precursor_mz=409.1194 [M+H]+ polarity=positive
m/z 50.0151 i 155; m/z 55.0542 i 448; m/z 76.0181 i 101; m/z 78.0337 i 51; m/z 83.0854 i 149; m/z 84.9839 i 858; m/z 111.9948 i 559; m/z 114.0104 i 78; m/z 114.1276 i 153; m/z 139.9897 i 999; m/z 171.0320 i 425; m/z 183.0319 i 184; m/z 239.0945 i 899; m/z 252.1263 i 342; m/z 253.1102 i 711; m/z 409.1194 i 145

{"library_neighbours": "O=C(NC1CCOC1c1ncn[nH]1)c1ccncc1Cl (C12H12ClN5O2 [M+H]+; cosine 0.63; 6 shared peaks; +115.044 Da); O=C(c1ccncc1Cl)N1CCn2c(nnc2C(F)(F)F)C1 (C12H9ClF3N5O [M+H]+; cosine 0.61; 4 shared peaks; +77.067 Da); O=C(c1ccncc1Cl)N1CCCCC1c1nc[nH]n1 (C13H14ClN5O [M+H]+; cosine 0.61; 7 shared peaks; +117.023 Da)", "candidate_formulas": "C19H22Cl2N4O2 (+0.3 ppm), C16H31Cl2FO2S2 (-1.3 ppm), C17H21ClN6O2S (-3.4 ppm), C15H30Cl2O6S (-4.6 ppm); 106 CHNOPSFCl formulas within 5 ppm", "formula": "C19H22Cl2N4O2", "smiles": "CC(C)CC(CN(C)C(=O)c1ccncc1Cl)NC(=O)c1ccncc1Cl", "instrument": "Orbitrap ID-X, MSn scans merged into one pseudo-MS2", "collision_energy": "merged NCE 20/30/40/60"}
